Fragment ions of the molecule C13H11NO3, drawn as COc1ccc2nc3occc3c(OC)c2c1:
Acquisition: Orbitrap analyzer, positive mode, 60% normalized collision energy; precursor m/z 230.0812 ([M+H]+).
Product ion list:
strong (>30%): 185.047 [C11H7NO2+] 186.055 [C11H8NO2+] 214.050 [C12H8NO3+]
medium (5-30%): 129.057 144.044 158.060 [C10H8NO+] 172.039 [C10H6NO2+] 200.034 [C11H6NO3+]
